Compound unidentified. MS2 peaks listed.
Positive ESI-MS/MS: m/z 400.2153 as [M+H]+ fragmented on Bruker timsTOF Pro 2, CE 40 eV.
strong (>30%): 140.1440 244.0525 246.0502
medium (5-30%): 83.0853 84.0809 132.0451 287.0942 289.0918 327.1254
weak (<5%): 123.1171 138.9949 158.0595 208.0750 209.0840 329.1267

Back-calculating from [M+H]+, 400.2153 - 1.0073 yields a neutral mass of 399.2080 Da.
60 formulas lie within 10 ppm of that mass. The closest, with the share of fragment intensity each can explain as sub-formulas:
C23H30ClN3O +0.7 ppm, 86%
C22H30N3O2P +1.2 ppm, 85%
C21H26FN5O2 +2.4 ppm, 85%
C21H29N5OS -3.2 ppm, 85%
C24H25N5O +5.3 ppm, 86%
Fragment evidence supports C23H30ClN3O and C24H25N5O equally; accepted formula C23H30ClN3O at +0.7 ppm with RDBE 10.
Main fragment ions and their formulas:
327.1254 C19H20ClN2O+, loss of C4H11N
287.0942 C16H16ClN2O+, loss of C7H15N
244.0525 C14H11ClNO+, loss of C9H20N2
140.1440 C9H18N+, loss of C14H13ClN2O
132.0451 C8H6NO+, loss of C15H25ClN2
84.0809 C5H10N+, loss of C18H21ClN2O; tetrahydropyridinium (piperidine type)
83.0853 C6H11+, loss of C17H20ClN3O
Which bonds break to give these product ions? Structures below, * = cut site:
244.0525 *Cc1cccc(NC(=O)c2ccccc2Cl)c1
140.1440 *C1CC(C)(C)NC(C)(C)C1
132.0451 *Cc1cccc(NC(*)=O)c1
Matched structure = 2-chloro-N-(3-{[(2,2,6,6-tetramethylpiperidin-4-yl)amino]methyl}phenyl)benzamide, C23H30ClN3O, CC1(C)CC(NCc2cccc(NC(=O)c3ccccc3Cl)c2)CC(C)(C)N1
